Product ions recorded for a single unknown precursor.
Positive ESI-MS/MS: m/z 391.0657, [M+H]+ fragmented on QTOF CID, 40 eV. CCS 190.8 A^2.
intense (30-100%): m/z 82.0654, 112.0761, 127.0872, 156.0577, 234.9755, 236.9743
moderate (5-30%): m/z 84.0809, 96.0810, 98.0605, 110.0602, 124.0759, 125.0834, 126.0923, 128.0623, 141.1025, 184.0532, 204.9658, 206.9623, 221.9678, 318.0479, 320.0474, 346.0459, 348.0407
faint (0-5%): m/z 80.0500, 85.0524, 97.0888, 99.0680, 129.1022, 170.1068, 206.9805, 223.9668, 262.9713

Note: [M+H]+ assumed; M = 391.0657 - 1.0073 = 390.0584 Da.
Allowing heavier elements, C18H19BrN2O3 fits at +1.3 ppm (RDBE 10).
My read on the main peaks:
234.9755 C11H8BrO+, loss of C7H12N2O2
156.0577 C11H8O+, loss of C7H12BrN2O2
127.0872 C6H11N2O+, loss of C12H9BrO2
112.0761 C6H10NO+, loss of C12H10BrNO2
82.0654 C5H8N+, loss of C13H12BrNO3
Structural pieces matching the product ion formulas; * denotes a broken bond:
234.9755 *COc1ccc2cc(Br)ccc2c1
156.0577 *COc1ccc2cc(*)ccc2c1
127.0872 *N1CCC(C(N)=O)CC1
82.0654 *C1CCN(*)CC1
We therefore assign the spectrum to NC(=O)C1CCN(C(=O)COc2ccc3cc(Br)ccc3c2)CC1, a compound of formula C18H19BrN2O3.
